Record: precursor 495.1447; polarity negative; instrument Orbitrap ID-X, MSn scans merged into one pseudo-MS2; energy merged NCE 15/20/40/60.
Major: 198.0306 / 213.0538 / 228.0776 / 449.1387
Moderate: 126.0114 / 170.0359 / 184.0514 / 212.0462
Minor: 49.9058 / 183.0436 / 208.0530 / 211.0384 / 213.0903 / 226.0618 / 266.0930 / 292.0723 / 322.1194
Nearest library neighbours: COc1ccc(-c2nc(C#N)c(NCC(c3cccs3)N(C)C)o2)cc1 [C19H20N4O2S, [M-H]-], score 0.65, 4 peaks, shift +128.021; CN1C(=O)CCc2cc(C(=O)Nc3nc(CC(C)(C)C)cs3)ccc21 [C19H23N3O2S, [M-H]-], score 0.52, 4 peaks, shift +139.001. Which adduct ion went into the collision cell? [M+HCOO]-. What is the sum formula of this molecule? C24H23ClN4O3. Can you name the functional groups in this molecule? amide; methoxy; nitrile; benzene ring; pyridine; piperidine; aryl chloride. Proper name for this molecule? N-(3-CHLOROPHENYL)-1-(3-CYANO-6,7-DIMETHOXYQUINOLIN-4-YL)PIPERIDINE-4-CARBOXAMIDE. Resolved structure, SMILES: COc1cc2ncc(C#N)c(N3CCC(C(=O)Nc4cccc(Cl)c4)CC3)c2cc1OC.
